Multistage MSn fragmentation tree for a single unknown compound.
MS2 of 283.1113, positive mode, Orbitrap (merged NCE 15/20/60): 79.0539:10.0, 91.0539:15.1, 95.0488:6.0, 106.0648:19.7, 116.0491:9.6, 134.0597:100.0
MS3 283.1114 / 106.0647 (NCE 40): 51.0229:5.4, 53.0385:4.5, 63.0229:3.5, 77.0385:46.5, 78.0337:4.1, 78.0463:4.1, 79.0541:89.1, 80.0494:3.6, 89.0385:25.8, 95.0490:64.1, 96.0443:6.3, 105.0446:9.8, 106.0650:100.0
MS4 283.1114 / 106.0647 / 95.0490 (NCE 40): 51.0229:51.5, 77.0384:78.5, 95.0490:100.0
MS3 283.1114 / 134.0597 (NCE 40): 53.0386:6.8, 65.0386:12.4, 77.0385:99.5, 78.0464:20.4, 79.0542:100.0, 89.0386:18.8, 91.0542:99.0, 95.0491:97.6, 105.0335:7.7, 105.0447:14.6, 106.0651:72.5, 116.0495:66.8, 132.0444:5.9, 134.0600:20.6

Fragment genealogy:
C13H19N2O3S+, minus C6H11NO3S gives C7H8N+
C13H19N2O3S+, minus C5H11NO2S gives C8H8NO+
{"adduct": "[M+H]+", "formula": "C13H18N2O3S", "smiles": "N(C)(C(=O)c1ccccc1NC)C1CCS(=O)(=O)C1"}
